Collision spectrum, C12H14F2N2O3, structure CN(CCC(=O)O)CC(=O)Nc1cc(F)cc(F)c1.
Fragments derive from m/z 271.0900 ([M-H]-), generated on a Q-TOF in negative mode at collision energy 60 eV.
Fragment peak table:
peak_mz;norm. int.;label
168.0268;81;C8H4F2NO-
128.0317;999;C6H4F2N-
108.0263;289;
88.0198;234;C6H2N-
87.0120;64;C6HN-
